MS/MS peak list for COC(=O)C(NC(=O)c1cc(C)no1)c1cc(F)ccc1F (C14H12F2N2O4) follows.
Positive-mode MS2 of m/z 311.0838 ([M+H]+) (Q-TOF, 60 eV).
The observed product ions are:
```
[82.029,80]
[95.030,29]
[109.045,27]
[110.024,50]
[114.028,20]
[127.036,100]
[141.015,67]
[157.046,32]
```
